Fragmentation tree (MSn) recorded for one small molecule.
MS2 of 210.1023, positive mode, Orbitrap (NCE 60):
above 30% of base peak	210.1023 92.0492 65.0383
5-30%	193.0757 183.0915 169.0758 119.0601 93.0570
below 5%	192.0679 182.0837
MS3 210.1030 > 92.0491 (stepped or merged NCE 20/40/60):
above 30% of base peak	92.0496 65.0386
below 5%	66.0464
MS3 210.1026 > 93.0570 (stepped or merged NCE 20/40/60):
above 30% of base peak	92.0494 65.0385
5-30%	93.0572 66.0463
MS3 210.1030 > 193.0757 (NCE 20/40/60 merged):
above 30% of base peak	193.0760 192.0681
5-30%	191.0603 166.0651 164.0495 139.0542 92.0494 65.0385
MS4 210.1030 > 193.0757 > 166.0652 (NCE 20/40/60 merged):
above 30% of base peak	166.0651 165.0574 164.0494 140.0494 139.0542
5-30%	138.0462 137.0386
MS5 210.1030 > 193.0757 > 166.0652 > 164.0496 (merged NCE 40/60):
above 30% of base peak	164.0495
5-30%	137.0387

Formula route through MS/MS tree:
C13H12N3+ -(C7H6N2)-> C6H6N+
C13H12N3+ -(C7H5N2)-> C6H7N+
C13H12N3+ -(H3N)-> C13H9N2+ -(CHN)-> C12H8N+ -(H2)-> C12H6N+
1. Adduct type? [M+H]+
2. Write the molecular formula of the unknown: C13H11N3
3. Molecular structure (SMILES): c1cccc(-c2nc3ccccc3[nH]2)c1N
